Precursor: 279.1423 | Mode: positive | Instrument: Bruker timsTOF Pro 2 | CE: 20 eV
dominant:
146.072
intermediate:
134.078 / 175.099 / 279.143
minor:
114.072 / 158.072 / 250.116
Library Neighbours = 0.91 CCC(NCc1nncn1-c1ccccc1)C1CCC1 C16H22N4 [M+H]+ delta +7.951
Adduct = [M+H]+
Formula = C14H16F2N4
Precursor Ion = C14H17F2N4+
Rdbe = 8
Groups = secondary amine; benzene ring
Smiles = CC(NCc1nncn1-c1ccccc1)C1CC1(F)F
Name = [1-(2,2-difluorocyclopropyl)ethyl][(4-phenyl-4H-1,2,4-triazol-3-yl)methyl]amine
